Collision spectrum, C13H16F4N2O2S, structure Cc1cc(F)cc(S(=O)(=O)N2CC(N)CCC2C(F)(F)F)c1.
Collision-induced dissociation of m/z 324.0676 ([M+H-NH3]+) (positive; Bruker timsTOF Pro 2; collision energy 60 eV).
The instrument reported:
109.0453 100
83.0293 66
89.0390 5
Ion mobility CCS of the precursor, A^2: 157.2
